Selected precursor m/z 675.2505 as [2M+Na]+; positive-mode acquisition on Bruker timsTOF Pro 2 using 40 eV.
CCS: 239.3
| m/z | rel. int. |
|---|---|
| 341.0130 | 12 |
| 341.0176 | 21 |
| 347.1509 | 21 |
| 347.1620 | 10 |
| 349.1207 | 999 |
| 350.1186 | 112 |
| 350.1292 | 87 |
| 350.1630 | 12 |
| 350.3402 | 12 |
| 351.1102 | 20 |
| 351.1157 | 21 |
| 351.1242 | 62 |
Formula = C15H22N2O4S
